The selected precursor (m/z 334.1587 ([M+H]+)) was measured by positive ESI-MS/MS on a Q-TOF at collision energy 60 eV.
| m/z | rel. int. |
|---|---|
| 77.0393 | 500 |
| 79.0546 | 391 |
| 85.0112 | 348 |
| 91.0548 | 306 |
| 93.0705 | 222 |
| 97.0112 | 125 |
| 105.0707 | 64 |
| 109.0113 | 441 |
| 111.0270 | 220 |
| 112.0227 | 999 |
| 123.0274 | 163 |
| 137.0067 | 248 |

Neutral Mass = 333.1511
Precursor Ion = C17H24N3O2S+
Formula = C17H23N3O2S
Rdbe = 8
Groups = amide; urea; thiophene
Smiles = NC(=O)NC(CC(=O)N1CC2(CCC2)C1C1CC1)c1cccs1
